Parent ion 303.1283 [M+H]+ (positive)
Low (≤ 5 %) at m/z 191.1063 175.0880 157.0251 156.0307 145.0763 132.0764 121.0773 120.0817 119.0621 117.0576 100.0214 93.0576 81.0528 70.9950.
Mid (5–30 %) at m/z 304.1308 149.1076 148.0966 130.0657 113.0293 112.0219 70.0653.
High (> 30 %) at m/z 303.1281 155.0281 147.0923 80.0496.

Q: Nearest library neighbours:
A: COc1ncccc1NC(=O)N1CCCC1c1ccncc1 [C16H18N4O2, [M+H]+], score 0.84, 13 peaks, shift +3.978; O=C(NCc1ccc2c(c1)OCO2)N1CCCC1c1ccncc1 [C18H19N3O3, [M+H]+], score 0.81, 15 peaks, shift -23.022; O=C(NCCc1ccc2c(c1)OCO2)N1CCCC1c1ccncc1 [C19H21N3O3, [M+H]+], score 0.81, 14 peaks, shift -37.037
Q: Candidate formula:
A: C15H18N4OS
Q: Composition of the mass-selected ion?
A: C15H19N4OS+
Q: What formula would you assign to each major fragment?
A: 155.0281 C6H7N2OS+, 147.0923 C9H11N2+, 80.0496 C5H6N+
Q: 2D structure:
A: Cc1ncc(CNC(=O)N2CCCC2c2ccncc2)s1
Q: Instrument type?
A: Bruker timsTOF Pro 2
Q: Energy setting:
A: stepped 20/40/60 eV
Q: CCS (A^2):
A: 170.4
